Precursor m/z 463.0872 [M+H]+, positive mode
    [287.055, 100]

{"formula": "C21H18O12", "neutral_losses": "C6H8O6 (an anhydro-hexuronic acid) to 287.055", "smiles": "O=C(O)C1OC(Oc2cc(O)c3c(=O)cc(-c4ccc(O)c(O)c4)oc3c2)C(O)C(O)C1O", "name": "Luteolin-7-glucuronide", "reported_from": "Cynara cardunculus, Sonchus arvensis, Tanacetum parthenium, among others", "instrument": "Orbitrap ID-X", "collision_energy": "NCE 30%"}
